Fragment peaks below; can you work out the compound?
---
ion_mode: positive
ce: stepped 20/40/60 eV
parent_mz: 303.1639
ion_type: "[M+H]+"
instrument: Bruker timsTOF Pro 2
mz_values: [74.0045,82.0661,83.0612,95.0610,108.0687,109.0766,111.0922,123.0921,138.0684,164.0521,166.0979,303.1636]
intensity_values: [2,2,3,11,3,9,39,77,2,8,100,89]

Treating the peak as [M+H]+ leaves a neutral of 303.1639 - 1.0073 = 302.1566 Da.
How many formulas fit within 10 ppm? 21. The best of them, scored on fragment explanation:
C13H23FN4OS -3.4 ppm, 100%
C13H20F2N4O2 +3.9 ppm, 100%
C16H19FN4O +7.7 ppm, 99%
C12H22N4O5 -7.9 ppm, 99%
Rather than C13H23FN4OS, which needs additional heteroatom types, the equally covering C13H20F2N4O2 is selected (+3.9 ppm, RDBE 5).
Peak-by-peak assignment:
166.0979 C8H12N3O+, loss of C5H9F2NO
164.0521 C6H8F2NO2+, loss of C7H13N3
123.0921 C7H11N2+, loss of C6H10F2N2O2
111.0922 C6H11N2+, loss of C7H10F2N2O2
83.0612 C4H7N2+, loss of C9H14F2N2O2
The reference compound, CCc1nn(C)cc1CNC(=O)N1CCOC(C(F)F)C1, has the formula C13H20F2N4O2.
